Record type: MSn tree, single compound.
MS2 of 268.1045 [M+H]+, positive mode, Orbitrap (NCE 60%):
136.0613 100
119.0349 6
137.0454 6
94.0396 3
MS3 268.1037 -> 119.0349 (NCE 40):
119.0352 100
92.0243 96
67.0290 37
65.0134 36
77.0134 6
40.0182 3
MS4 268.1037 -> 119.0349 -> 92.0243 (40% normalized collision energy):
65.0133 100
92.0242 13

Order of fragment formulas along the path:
C10H14N5O4+ -(C5H11NO4)-> C5H3N4+ -(CHN)-> C4H2N3+
- what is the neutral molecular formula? C10H13N5O4
- Class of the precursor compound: Nucleosides, nucleotides, and analogues / Purine nucleosides
- Pathway/superclass/class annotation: Carbohydrates / Nucleosides
- What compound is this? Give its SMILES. Nc1ncnc2c1ncn2C1OC(CO)C(O)C1O
- It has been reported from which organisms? Crocus sativus, Ophiocordyceps sinensis, Panax ginseng, among others
